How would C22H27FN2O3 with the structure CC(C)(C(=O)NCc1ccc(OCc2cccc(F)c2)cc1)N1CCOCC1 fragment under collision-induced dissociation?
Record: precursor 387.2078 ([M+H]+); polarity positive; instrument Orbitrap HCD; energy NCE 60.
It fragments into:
**strong [> 30 %]** 109.0451; 128.1073
**medium [5–30 %]** 84.0809
